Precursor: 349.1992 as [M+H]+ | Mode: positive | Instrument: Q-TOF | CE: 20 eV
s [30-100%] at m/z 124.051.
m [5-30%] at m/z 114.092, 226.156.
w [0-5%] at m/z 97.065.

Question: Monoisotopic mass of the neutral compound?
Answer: 348.1910
Question: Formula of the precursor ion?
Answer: C16H25N6O3+
Question: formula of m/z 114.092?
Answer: C6H12NO+
Question: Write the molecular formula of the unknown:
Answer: C16H24N6O3
Question: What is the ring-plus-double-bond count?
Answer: 8
Question: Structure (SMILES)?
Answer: CC(C)c1noc(C(NC(=O)Nc2ccnn2C)C2CCOCC2)n1
